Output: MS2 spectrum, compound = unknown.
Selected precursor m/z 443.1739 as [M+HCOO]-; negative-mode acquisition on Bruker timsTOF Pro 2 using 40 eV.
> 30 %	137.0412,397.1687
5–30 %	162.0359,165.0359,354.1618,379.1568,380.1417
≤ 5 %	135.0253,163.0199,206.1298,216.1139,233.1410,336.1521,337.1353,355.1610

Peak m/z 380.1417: C21H19FN3O3-. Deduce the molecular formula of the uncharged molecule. C21H23FN4O3. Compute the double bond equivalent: 12. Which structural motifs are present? amide, aniline nitrogen, benzene ring, pyridine, piperidine, aryl fluoride. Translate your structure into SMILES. NC(=O)C1CCN(c2ncccc2CNC(=O)C2Cc3cc(F)ccc3O2)CC1. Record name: 1-(3-{[(5-fluoro-2,3-dihydro-1-benzofuran-2-yl)formamido]methyl}pyridin-2-yl)piperidine-4-carboxamide.
